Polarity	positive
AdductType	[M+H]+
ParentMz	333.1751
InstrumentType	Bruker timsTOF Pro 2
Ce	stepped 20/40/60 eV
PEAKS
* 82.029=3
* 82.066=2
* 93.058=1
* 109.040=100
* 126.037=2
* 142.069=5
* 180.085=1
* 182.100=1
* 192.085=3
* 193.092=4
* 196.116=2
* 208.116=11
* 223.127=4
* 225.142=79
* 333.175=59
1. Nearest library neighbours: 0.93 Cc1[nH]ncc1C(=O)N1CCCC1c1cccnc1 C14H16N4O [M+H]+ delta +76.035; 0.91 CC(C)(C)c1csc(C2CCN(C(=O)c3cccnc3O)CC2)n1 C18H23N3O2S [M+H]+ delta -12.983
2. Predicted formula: C17H24N4OS
3. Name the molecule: 4-(4-tert-butyl-1,3-thiazol-2-yl)-1-(5-methyl-1H-pyrazole-4-carbonyl)piperidine
4. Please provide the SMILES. C1CN(C(=O)c2cn[nH]c2C)CCC1c1nc(C(C)(C)C)cs1
